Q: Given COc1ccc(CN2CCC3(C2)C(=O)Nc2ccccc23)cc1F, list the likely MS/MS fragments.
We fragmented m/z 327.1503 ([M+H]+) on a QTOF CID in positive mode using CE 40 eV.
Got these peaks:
105.035/5;
139.056/100 C8H8FO+;
196.076/24 C13H10NO+
